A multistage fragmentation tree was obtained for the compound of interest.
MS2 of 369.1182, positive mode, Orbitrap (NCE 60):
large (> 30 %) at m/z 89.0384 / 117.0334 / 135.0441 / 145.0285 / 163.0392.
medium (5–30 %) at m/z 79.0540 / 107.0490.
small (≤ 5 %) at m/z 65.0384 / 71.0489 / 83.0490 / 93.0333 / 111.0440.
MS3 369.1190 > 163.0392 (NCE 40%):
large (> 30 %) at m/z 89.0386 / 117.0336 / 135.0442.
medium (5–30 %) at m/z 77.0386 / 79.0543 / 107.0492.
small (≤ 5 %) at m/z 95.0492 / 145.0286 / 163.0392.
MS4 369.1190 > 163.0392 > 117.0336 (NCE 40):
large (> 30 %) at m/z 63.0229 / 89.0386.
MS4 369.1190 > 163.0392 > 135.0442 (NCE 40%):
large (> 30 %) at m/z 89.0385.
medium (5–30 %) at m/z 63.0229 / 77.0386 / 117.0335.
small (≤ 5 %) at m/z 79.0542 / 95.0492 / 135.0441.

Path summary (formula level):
C17H21O9+ -(C8H14O6)-> C9H7O3+ -(CH2O2)-> C8H5O+
C17H21O9+ -(C8H14O6)-> C9H7O3+ -(CO)-> C8H7O2+
ADDUCT	[M+H]+
FORMULA	C17H20O9
NAME	Methyl chlorogenate
SMILES	COC(=O)C1(O)CC(O)C(O)C(OC(=O)C=Cc2ccc(O)c(O)c2)C1
REPORTED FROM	Sinoadina racemosa, Chimarrhis turbinata, Centaurea bracteata, Viburnum dilatatum and 14 more
